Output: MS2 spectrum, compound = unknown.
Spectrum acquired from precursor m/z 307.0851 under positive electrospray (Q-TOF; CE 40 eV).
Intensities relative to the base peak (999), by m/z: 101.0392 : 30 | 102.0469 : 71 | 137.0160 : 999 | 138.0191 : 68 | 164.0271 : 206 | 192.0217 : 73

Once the [M+H]+ adduct is accounted for, M = 307.0851 - 1.0073 = 306.0778 Da.
Of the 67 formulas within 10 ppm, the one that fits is C15H15ClN2O3 (+2.3 ppm, RDBE 9).
Working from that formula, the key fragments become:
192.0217 C10H7ClNO+, loss of C5H9NO2
164.0271 C9H7ClN+, loss of C6H9NO3
Likely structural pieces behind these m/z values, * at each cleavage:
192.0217 *Cc1coc(-c2cccc(Cl)c2)n1
The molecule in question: (2R)-1-{[2-(3-chlorophenyl)-1,3-oxazol-4-yl]methyl}pyrrolidine-2-carboxylic acid (C15H15ClN2O3), SMILES O=C(O)C1CCCN1Cc1coc(-c2cccc(Cl)c2)n1.
